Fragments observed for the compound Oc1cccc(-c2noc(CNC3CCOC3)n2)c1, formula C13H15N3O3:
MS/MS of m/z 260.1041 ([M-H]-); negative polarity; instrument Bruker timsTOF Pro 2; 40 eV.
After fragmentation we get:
strong (>30%): 133.041 168.078
medium (5-30%): 92.014 98.036 108.046 132.033 190.062
weak (<5%): 138.067
CCS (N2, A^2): 164.2
